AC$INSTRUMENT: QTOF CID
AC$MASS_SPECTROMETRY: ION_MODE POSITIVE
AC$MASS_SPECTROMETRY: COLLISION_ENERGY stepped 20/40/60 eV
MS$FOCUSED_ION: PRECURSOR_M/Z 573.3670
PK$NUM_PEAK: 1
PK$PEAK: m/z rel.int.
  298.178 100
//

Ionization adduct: [2M+Na]+. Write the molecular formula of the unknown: C17H25NO2.
